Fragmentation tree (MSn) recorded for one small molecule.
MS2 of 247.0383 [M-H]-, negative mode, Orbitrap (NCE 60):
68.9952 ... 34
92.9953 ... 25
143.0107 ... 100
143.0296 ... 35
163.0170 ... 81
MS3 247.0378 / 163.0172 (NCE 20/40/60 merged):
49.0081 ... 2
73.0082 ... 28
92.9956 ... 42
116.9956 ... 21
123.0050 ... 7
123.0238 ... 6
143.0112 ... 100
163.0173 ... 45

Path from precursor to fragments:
C11H7F4O2-, minus C4H4O2 gives C7H3F4-
Formula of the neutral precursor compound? C11H8F4O2
Proposed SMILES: O=C(O)C1(c2cc(F)cc(C(F)(F)F)c2)CC1
